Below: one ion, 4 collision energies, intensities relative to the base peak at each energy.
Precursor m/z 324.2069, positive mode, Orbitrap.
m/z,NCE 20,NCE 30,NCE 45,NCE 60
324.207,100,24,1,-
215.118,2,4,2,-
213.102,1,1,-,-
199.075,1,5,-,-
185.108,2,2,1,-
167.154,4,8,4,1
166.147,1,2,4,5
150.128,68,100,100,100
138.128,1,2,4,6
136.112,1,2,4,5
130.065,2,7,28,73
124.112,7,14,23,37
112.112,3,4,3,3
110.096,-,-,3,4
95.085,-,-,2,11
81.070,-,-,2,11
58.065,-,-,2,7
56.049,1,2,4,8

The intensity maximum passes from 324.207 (C20H26N3O+) at low energy to 150.128 (C10H16N+) at high energy.
1. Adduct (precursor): [M+H]+
2. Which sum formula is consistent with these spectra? C20H25N3O
3. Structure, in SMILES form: O=C(Cc1c[nH]c2ccccc12)N1CC(N2CC3CCCC3C2)C1
